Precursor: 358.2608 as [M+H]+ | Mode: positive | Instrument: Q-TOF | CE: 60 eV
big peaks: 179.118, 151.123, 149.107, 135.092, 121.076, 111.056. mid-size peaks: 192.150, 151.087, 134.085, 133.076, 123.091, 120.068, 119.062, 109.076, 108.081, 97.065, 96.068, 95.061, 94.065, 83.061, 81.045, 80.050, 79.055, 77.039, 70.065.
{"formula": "C20H31N5O", "groups": "tertiary amine, piperidine, imidazole, pyrazole", "smiles": "CCn1nccc1C1CCN(CC2CCCOC2c2nccn2C)CC1", "name": "4-(1-ethyl-1H-pyrazol-5-yl)-1-{[(2R,3S)-2-(1-methyl-1H-imidazol-2-yl)oxan-3-yl]methyl}piperidine"}
